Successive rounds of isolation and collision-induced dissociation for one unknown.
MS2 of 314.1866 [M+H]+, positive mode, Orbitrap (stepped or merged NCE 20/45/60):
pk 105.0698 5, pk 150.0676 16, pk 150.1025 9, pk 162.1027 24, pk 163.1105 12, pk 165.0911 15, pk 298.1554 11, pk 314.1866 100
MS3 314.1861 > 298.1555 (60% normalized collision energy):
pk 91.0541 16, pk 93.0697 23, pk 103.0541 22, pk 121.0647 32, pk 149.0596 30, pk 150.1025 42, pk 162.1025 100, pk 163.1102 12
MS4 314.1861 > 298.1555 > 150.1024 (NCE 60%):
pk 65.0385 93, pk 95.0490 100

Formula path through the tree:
C18H24N3O2+ -(CH4)-> C17H20N3O2+ -(C9H8O2)-> C8H12N3+
Q: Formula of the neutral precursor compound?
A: C18H23N3O2
Q: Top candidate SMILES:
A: COc1ccc(CCNc2nc(C)nc3c2CCC3)cc1OC
